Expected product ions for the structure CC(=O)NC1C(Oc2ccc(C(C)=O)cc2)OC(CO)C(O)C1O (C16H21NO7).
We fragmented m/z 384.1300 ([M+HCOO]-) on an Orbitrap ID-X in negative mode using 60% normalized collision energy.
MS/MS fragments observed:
TALL (> 30 %):
135.044
MEDIUM (5–30 %):
93.034	44.998 [CHO2-]
